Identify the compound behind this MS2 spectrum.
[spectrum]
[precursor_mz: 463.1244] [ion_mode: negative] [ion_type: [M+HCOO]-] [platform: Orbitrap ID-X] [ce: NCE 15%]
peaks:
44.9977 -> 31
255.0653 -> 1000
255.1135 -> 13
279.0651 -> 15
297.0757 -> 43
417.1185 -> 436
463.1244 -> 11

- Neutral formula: C21H22O9
- Top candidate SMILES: C1(=O)CC(c2ccccc2)Oc2cc(OC3OC(CO)C(O)C(O)C3O)cc(O)c21
- Annotated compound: Pinocembrin-7-O-D-glucoside
- What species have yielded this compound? Viscum articulatum, Viscum coloratum
